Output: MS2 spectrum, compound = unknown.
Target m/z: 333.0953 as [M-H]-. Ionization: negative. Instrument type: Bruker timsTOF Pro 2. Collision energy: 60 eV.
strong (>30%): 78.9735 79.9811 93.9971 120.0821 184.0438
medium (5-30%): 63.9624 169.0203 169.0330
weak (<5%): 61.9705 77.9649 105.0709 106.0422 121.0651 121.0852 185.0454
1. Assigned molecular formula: C13H22N2O4S2
2. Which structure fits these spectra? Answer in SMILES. CCc1ccc(S(=O)(=O)NCC(C)(C)NS(C)(=O)=O)cc1
3. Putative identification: N-[1-(4-ethylbenzenesulfonamido)-2-methylpropan-2-yl]methanesulfonamide
